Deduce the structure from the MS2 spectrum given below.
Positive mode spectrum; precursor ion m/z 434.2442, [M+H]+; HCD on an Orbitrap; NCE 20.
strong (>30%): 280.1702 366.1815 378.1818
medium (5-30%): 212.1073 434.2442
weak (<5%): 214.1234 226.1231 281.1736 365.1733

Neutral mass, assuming [M+H]+: 434.2442 - 1.0073 = 433.2369 Da.
With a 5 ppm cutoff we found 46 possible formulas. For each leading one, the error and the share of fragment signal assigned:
C18H33ClFN7O2 +0.2 ppm, 99%
C17H33FN7O3P +0.6 ppm, 99%
C26H31N3O3 +0.9 ppm, 100%
Rather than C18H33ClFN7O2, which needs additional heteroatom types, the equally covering C26H31N3O3 is selected (+0.9 ppm, RDBE 13).
Identify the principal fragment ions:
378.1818 C22H24N3O3+, loss of C4H8
366.1815 C21H24N3O3+, loss of C5H8
280.1702 C19H22NO+, loss of C7H10N2O2
212.1073 C14H14NO+, loss of C12H18N2O2
Which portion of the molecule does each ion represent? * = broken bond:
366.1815 *c1[nH]c2cc3c(cc2c1CC1NC(=O)C2CCCN2C1=O)C=CC(C)(C)O3
280.1702 *Cc1c(C(C)(C)C=C)[nH]c2cc3c(cc12)C=CC(C)(C)O3
212.1073 *Cc1c(*)[nH]c2cc3c(cc12)C=CC(C)(C)O3
Natural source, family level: Trichocomaceae
The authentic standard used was Asperversiamide F, C26H31N3O3, SMILES C=CC(C)(C)c1[nH]c2cc3c(cc2c1CC1NC(=O)C2CCCN2C1=O)C=CC(C)(C)O3.
FYI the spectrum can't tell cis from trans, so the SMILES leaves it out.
